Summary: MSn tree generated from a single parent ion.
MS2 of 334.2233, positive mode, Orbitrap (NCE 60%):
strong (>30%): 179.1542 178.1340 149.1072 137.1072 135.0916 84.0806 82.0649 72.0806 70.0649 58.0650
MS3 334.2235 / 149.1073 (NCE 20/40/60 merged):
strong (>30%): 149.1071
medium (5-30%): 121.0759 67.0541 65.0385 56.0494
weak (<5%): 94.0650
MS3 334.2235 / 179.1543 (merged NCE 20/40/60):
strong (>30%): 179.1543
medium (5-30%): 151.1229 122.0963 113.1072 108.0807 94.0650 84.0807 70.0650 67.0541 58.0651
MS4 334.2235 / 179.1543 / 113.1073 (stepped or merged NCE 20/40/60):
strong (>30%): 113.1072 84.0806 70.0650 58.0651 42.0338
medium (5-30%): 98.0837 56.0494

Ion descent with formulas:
C17H28N5O2+, minus C8H15N3O2 gives C9H13N2+
C17H28N5O2+, minus C6H9N3O2 gives C11H19N2+, minus C5H6 gives C6H13N2+
{"adduct": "[M+H]+", "formula": "C17H27N5O2", "smiles": "COC(C)c1noc(CN2CCCN(C3CCC(C#N)C3)CC2)n1"}
